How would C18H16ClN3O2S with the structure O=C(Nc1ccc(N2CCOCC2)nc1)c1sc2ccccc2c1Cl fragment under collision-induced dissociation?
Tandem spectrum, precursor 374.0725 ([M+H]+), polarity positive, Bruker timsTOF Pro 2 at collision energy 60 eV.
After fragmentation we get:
++ (5–30 %): 107.0606 [C6H7N2+], 108.0681 [C6H8N2+], 119.0244 [C6H3N2O+], 122.9997, 134.0715 [C7H8N3+], 135.0557 [C7H7N2O+], 135.0787, 137.0716 [C7H9N2O+], 160.0510 [C8H6N3O+], 224.0401 [C13H8N2S+] | +++ (> 30 %): 162.0667 [C8H8N3O+], 166.9722 [C8H4ClS+], 194.9672 [C9H4ClOS+]
